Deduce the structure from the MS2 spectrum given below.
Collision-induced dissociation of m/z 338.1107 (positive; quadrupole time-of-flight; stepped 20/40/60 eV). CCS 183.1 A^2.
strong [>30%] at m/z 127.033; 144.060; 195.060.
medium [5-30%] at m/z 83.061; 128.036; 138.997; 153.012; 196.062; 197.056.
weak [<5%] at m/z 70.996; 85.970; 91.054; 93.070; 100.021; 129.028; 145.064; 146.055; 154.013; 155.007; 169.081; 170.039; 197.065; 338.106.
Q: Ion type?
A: [M+H]+
Q: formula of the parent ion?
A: C14H20N5OS2+
Q: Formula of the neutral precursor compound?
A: C14H19N5OS2
Q: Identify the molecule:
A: 1-(6-methyl-4,5,6,7-tetrahydro-1,3-benzothiazol-2-yl)-3-{[2-(methylamino)-1,3-thiazol-4-yl]methyl}urea
Q: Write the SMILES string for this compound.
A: CNc1nc(CNC(=O)Nc2nc3c(s2)CC(C)CC3)cs1
